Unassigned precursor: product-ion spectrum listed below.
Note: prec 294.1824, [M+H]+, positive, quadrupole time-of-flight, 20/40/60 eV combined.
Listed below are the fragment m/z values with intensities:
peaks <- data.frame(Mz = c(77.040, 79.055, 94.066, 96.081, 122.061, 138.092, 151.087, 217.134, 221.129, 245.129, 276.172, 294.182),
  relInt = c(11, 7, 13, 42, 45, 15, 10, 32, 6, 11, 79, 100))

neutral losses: H2O (water) to 276.172
formula: C15H23N3O3
groups: amide; alcohol; methoxy; tertiary amine; pyridine; piperidine
smiles: CNC(=O)CC1(O)CCCN(Cc2cccc(OC)n2)C1
name: 2-{3-hydroxy-1-[(6-methoxypyridin-2-yl)methyl]piperidin-3-yl}-N-methylacetamide
